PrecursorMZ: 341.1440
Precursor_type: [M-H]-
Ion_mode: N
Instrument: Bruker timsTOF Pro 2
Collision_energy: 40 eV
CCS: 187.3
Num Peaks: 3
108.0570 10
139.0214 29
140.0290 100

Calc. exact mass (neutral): 342.1514
Formulas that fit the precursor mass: C18H22N4OS (-0.5 ppm), C11H19FN10S (+4.1 ppm), C10H21ClF2N8O (+5.2 ppm), C13H19F5N4O (+9.9 ppm); 52 CHNOPSFCl formulas within 10 ppm
Deduce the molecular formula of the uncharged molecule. C18H22N4OS
Structure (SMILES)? Cc1cc(C)c(N2CCC(Sc3nnc(C4CC4)[nH]3)C2=O)c(C)c1
